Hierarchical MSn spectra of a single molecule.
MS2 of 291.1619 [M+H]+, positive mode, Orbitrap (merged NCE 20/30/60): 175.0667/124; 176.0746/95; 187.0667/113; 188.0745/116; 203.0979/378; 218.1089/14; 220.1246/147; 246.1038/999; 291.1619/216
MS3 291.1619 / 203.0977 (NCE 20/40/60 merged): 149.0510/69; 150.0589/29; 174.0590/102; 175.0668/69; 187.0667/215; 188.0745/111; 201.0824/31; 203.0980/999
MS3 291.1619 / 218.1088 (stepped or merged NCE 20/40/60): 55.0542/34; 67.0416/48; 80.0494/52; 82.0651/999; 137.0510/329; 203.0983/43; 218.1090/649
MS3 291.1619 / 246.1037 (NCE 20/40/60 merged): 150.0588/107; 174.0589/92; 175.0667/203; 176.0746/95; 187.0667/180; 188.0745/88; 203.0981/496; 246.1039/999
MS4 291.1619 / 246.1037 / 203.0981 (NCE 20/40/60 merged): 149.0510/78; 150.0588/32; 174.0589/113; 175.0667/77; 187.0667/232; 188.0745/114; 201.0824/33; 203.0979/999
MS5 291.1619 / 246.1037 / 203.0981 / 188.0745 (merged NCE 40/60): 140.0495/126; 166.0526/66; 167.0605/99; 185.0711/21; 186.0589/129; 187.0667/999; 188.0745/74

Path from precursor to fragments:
C15H20FN4O+, minus C3H8N2O gives C12H12FN2+
C15H20FN4O+, minus C3H7NO gives C12H13FN3+
C15H20FN4O+, minus C2H7N gives C13H13FN3O+, minus CHNO gives C12H12FN2+, minus CH3 gives C11H9FN2+
1. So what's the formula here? C15H19FN4O
2. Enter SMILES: CCNC(=O)N1CCC(c2nc3c(F)cccc3[nH]2)CC1
